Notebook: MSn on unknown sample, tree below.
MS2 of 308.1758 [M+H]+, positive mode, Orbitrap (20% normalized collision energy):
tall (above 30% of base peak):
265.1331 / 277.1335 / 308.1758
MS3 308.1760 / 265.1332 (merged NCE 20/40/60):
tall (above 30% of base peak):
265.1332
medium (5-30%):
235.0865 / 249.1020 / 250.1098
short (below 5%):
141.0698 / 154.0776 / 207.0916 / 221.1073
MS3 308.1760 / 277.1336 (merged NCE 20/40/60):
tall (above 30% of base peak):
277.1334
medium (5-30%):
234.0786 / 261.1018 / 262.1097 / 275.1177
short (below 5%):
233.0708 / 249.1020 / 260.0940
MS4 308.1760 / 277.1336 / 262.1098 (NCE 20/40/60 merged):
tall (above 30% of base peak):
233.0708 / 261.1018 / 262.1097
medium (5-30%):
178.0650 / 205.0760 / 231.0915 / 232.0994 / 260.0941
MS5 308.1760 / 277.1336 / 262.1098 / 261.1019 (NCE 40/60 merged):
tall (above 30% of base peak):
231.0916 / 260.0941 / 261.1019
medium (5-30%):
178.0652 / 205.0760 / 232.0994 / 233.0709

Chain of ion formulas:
C19H22N3O+, minus C2H5N gives C17H17N2O+
C19H22N3O+, minus CH5N gives C18H17N2O+, minus CH3 gives C17H14N2O+, minus H gives C17H13N2O+
FORMULA	C19H21N3O
CLASS	Organoheterocyclic compounds / Benzazepines
NAME	Alcaftadine
SMILES	CN1CCC(=C2c3ccccc3CCn3c(C=O)cnc32)CC1
